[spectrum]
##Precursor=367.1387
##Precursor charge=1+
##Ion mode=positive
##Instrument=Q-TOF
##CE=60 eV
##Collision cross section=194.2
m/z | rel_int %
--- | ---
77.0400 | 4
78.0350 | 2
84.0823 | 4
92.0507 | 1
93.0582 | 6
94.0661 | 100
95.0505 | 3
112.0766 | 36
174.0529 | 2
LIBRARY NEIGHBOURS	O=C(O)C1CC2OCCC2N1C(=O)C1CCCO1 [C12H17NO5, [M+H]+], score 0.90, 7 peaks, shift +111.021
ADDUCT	[M+H]+
CANDIDATE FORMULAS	C13H27N4O2PS2 (+0.3 ppm), C9H24F2N6O3S2 (-1.4 ppm), C8H19F4N8O2P (+2.6 ppm), C17H17F3N4O2 (+2.9 ppm), C13H26Cl2F2N2O3 (+7.0 ppm); 100 CHNOPSFCl formulas within 10 ppm
FORMULA	C17H17F3N4O2
PRECURSOR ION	C17H18F3N4O2+
FRAGMENTS	112.0766 C6H10NO+; 84.0823 C5H10N+
GROUPS	amide, secondary amine, benzene ring, pyrrolidine, pyrazole, trifluoromethyl
SMILES	O=C(Nc1cnn(-c2ccc(C(F)(F)F)cc2)c1)C1CC2OCCC2N1
